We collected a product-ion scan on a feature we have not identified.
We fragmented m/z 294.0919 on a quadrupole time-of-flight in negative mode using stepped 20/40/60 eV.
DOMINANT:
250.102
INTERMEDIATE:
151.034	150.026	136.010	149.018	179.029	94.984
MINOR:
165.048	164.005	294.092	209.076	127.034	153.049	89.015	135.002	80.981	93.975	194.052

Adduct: [M-H]-
Neutral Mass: 295.0991
Precursor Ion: C13H16N3O3S-
Formula: C13H17N3O3S
Groups: carboxylic acid, amide, thiophene, pyrazole
Smiles: Cn1nc(C)c2cc(C(=O)N(CC(=O)O)C(C)C)sc21
